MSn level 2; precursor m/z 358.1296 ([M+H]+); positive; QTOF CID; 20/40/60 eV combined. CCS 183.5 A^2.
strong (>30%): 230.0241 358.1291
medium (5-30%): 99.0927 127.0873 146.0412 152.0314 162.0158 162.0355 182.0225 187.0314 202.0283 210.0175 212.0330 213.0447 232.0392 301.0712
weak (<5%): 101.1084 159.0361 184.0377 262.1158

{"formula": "C15H15F4N5O", "fragments": "301.0712 C12H9F4N4O+, 127.0873 C6H11N2O+, 101.1084 C5H13N2+, 99.0927 C5H11N2+", "groups": "amide; secondary amine; benzene ring; piperazine; trifluoromethyl; aryl fluoride", "smiles": "C(=O)(c1nnn(-c2cccc(F)c2)c1C(F)(F)F)N1CCNC(C)C1"}
